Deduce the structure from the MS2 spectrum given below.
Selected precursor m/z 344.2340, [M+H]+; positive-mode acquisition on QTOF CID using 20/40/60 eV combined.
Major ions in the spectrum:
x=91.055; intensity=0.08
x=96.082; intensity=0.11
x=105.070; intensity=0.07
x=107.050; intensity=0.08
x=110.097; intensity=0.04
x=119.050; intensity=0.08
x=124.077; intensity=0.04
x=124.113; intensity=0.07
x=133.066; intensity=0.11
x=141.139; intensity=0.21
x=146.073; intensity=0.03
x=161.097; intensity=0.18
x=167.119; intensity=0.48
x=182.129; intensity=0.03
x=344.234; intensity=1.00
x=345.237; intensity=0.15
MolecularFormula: C20H29N3O2
Report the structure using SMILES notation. CN1CCC2CCN(C(=O)NCc3ccccc3OC3CCC3)C2C1
